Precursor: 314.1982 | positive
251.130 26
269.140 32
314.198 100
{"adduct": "[M+H]+", "neutral_mass": "313.1903", "candidate_formulas": "C14H24FN5O2 (-1.5 ppm), C17H23N5O (+2.1 ppm), C16H28ClN3O (-3.7 ppm); 8 CHNOPSFCl formulas within 5 ppm", "formula": "C17H23N5O", "fragments": "269.140 C15H17N4O+, 251.130 C15H15N4+", "groups": "alcohol, secondary amine, benzene ring, pyridine, imidazole", "name": "Gardiquimod", "smiles": "c1cccc2c1nc(N)c1nc(CNCC)n(CC(C)(C)O)c12", "instrument": "Orbitrap ID-X", "collision_energy": "20% (normalized)"}
